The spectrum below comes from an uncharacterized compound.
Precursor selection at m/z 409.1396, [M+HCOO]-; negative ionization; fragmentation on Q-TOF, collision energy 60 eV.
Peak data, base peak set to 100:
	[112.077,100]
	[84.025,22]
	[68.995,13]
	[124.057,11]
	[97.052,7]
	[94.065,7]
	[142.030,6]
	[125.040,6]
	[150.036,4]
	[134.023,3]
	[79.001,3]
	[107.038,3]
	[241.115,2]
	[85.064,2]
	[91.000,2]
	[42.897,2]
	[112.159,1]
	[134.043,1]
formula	C16H20F4N2O3
smiles	c1cc(CNC(=O)N2CC(C(F)(F)F)OC(C)(C)C2)cc(F)c1CO
